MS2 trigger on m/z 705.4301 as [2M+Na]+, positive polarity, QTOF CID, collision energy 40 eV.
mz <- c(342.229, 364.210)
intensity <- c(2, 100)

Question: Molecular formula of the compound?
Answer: C18H31NO5
Question: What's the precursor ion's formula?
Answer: C36H62N2NaO10+
Question: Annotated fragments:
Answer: 364.210 C18H31NNaO5+
